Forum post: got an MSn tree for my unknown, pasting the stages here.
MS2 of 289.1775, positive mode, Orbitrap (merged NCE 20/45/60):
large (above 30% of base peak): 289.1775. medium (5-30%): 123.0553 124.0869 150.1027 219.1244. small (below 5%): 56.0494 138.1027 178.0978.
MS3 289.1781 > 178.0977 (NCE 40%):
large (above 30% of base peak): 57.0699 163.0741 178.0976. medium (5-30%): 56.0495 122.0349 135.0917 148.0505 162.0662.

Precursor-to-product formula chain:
C14H21N6O+ -(C5H9N3)-> C9H12N3O+
{"adduct": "[M+H]+", "formula": "C14H20N6O", "smiles": "C1(c2nncn2C)CCN(c2cc(C)nc(OC)n2)CC1"}
